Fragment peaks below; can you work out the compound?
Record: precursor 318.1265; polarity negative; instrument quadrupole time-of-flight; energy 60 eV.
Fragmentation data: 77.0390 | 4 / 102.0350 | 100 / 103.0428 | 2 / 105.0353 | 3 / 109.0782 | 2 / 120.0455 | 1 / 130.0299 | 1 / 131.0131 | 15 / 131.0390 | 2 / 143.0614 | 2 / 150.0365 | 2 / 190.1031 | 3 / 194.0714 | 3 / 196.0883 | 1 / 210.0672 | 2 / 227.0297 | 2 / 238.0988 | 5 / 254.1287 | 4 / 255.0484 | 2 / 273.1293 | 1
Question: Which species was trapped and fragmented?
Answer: [M-H]-
Question: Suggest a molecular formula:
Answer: C16H18FN3O3
Question: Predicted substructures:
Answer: carboxylic acid; amide; benzene ring; pyrazole; aryl fluoride
Question: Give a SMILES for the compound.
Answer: CC(C)c1cc(C(=O)Nc2ccc(CC(=O)O)c(F)c2)n(C)n1
